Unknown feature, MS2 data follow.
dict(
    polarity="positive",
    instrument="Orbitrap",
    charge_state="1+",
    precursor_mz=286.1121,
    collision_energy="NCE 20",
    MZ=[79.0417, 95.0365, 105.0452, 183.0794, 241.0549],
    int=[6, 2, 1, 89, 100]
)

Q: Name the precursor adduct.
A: [M+H]+
Q: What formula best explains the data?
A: C14H15N5S
Q: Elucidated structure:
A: CN(C)C(=S)NN=C(c1ccccn1)c1ccccn1
Q: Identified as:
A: Dp44mT
